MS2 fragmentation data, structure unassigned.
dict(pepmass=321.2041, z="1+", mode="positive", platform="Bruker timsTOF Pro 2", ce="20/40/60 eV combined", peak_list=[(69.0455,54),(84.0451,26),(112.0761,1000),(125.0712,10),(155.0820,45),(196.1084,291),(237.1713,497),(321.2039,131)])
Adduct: [M+H]+
Fragments: 237.1713 C12H21N4O+; 196.1084 C9H14N3O2+; 112.0761 C6H10NO+
Formula: C15H24N6O2
Rdbe: 7
Groups: tertiary amine; morpholine
Smiles: Cc1noc(C2C(C)OCCN2Cc2ncnn2CC(C)C)n1
